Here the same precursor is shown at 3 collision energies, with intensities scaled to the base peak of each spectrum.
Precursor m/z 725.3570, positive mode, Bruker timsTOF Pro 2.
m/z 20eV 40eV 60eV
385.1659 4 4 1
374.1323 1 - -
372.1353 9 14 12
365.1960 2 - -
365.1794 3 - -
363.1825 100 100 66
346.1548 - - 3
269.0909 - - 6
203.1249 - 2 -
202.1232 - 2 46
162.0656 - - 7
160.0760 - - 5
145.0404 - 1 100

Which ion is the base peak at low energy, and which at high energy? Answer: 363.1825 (C21H23N4O2+) and 145.0404 (C8H5N2O+), respectively.
What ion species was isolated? [2M+H]+
Composition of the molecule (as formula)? C21H22N4O2
Putative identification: N-[2-(5-propoxy-1H-indol-3-yl)ethyl]-1H-pyrrolo[2,3-c]pyridine-4-carboxamide
Resolved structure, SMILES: CCCOc1ccc2[nH]cc(CCNC(=O)c3cncc4[nH]ccc34)c2c1
